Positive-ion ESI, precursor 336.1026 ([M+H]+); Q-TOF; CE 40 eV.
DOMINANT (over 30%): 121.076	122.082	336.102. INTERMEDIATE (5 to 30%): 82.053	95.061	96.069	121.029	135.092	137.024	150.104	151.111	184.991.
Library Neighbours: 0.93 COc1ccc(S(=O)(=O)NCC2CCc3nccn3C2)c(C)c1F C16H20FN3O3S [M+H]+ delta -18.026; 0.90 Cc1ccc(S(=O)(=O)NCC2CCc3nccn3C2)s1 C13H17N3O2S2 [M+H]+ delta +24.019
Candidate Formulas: C15H17N3O4S (+4.0 ppm), C11H19FN5O2PS (-8.3 ppm), C9H22NO10P (-8.4 ppm); 77 CHNOPSFCl formulas within 10 ppm
Formula: C15H17N3O4S
Precursor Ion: C15H18N3O4S+
Smiles: O=S(=O)(NCC1CCc2nccn2C1)c1ccc2c(c1)OCO2
